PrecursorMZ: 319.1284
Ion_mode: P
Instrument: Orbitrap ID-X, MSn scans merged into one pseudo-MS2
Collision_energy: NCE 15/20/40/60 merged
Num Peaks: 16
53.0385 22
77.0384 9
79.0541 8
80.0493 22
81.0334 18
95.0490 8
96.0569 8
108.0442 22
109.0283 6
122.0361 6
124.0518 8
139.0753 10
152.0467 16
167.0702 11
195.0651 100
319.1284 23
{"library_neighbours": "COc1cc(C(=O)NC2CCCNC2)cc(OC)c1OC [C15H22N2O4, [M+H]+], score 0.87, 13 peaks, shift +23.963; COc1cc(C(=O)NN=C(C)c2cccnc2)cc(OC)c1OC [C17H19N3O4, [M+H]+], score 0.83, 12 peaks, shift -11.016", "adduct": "[M+H]+", "formula": "C16H18N2O5", "smiles": "c1(C(=O)Nc2onc3c2CCC3)cc(OC)c(OC)c(OC)c1"}
